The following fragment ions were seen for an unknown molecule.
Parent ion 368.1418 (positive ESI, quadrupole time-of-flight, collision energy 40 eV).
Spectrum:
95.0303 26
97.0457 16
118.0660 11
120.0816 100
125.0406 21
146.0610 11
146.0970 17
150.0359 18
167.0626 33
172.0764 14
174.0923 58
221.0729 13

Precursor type [M+H]+; M(neutral) = 368.1418 - 1.0073 = 367.1345 Da.
87 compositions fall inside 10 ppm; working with C20H18FN3O3 (+3.6 ppm; RDBE 13).
Reading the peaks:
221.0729 C11H10FN2O2+, loss of C9H9NO
167.0626 C8H8FN2O+, loss of C12H11NO2
146.0970 C10H12N+, loss of C10H7FN2O3
125.0406 C7H6FO+, loss of C13H13N3O2
97.0457 C6H6F+, loss of C14H13N3O3
95.0303 C6H4F+, loss of C14H15N3O3
Identification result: 4-{3-[(3-fluorophenoxy)methyl]-1,2,4-oxadiazol-5-yl}-1-(4-methylphenyl)pyrrolidin-2-one (C20H18FN3O3) with SMILES Cc1ccc(N2CC(c3nc(COc4cccc(F)c4)no3)CC2=O)cc1.
